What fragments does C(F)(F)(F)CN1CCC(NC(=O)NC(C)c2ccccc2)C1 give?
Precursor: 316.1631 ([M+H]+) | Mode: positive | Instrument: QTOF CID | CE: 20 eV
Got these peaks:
Major (over 30%): 169.0953 [C6H12F3N2+]
Moderate (5 to 30%): 105.0703 [C8H9+] 152.0686 [C6H9F3N+] 212.1009 [C7H13F3N3O+] 316.1635 [C15H21F3N3O+]
Minor (up to 5%): 195.0744 [C7H10F3N2O+]
Ion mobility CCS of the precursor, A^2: 168.5
